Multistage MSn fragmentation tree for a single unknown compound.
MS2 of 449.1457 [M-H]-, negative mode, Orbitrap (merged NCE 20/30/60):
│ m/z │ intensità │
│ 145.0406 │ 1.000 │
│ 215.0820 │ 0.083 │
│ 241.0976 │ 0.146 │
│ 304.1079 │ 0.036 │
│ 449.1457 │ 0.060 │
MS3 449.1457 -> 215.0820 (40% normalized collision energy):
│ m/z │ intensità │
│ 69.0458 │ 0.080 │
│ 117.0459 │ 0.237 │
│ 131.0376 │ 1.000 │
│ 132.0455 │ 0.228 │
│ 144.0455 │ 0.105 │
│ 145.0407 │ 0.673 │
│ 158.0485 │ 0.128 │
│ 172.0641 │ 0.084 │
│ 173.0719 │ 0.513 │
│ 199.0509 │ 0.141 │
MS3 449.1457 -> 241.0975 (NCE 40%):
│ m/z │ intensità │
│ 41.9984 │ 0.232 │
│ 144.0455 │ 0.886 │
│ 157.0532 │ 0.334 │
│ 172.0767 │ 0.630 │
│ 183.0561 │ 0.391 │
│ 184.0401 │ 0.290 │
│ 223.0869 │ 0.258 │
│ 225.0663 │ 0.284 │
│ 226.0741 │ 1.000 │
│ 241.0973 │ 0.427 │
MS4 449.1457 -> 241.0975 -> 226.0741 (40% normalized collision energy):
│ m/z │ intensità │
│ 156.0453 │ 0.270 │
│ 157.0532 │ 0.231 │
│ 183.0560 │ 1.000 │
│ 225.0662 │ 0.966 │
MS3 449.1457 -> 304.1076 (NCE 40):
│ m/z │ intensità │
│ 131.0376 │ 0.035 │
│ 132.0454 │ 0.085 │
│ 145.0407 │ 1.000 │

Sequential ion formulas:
C23H21N4O6- -(C11H10N2O4)-> C12H11N2O2-
C23H21N4O6- -(C9H8N2O4)-> C14H13N2O2- -(CH3)-> C13H10N2O2-
C23H21N4O6- -(C5H7NO4)-> C18H14N3O2-
Q: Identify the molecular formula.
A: C23H22N4O6
Q: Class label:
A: Benzodiazines
Q: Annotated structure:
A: CC1(C)C(=O)N2c3ccccc3C(O)(CC(C(=O)O)n3cnc4ccccc4c3=O)C2N1O
